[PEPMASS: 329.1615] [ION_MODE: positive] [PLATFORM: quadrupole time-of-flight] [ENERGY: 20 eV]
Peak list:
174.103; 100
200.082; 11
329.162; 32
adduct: [M+H]+
neutral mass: 328.1535
candidate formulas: C16H28Cl2F2 (+1.9 ppm), C17H20N4O3 (+2.1 ppm), C13H24F3N2O2P (+4.5 ppm); 43 CHNOPSFCl formulas within 10 ppm
formula: C17H20N4O3
fragments: 200.082 C11H10N3O+; 174.103 C10H12N3+
smiles: COC(=O)C1CC(NC(=O)c2cc(C)n(-c3cnccn3)c2C)C1
